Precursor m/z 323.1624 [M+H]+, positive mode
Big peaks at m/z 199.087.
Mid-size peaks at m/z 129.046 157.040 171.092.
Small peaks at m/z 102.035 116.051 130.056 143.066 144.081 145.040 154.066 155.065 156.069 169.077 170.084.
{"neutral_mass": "322.1542", "formula": "C17H18N6O", "smiles": "C1(c2nc(NC(=O)c3ccc(N4CCCC4)c(C#N)c3)n[nH]2)CC1", "instrument": "Bruker timsTOF Pro 2", "collision_energy": "stepped 20/40/60 eV", "ccs": "184.8"}
